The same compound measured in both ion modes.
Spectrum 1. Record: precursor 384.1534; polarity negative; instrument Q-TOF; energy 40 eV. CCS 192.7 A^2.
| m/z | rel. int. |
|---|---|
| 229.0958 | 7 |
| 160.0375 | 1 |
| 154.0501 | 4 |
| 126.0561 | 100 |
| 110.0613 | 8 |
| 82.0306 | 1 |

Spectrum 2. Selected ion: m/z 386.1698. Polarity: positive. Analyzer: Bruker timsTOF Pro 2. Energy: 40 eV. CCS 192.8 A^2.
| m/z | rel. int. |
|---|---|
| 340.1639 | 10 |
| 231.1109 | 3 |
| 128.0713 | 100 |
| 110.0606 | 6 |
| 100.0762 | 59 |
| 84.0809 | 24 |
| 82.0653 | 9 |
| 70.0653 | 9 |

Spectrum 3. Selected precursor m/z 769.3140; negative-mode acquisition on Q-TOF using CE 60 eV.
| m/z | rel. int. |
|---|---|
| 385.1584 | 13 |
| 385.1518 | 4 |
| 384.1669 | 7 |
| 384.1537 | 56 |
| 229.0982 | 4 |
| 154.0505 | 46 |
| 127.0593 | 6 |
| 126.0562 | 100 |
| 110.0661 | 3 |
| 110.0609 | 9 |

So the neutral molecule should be 385.1607 from 384.1534 as [M-H]-; 385.1625 from 386.1698 as [M+H]+; 385.1606 from 769.3140 as [2M-H]-.
Formula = C18H22F3N3O3
Fragments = from the [M+H]+ precursor, 340.1639 C17H21F3N3O+; 128.0713 C6H10NO2+; 100.0762 C5H10NO+; 84.0809 C5H10N+; 70.0653 C4H8N+
Smiles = O=C(O)C1CCCN1CC(=O)N1CCN(c2cccc(C(F)(F)F)c2)CC1
